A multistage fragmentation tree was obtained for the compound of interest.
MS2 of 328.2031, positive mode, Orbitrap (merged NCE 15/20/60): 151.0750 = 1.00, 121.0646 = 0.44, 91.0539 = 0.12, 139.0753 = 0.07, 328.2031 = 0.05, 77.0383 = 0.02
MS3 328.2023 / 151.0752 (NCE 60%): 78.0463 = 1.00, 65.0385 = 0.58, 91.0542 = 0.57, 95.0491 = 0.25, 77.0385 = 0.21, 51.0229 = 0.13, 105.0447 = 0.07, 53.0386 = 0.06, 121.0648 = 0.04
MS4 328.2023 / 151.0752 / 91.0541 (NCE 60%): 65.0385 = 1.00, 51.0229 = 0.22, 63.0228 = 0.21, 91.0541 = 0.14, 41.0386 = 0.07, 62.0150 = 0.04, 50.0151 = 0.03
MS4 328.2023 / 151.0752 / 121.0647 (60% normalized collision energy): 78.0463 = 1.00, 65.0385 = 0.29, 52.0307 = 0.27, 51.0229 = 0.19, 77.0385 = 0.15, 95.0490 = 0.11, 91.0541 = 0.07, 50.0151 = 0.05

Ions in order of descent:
C19H26N3O2+, minus C10H15N3 gives C9H11O2+, minus C2H4O2 gives C7H7+
C19H26N3O2+, minus C10H15N3 gives C9H11O2+, minus CH2O gives C8H9O+
Which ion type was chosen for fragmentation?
[M+H]+
Chemical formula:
C19H25N3O2
Propose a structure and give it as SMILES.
COc1ccc(CN2CCN(Cc3ccncc3)CC2)c(OC)c1
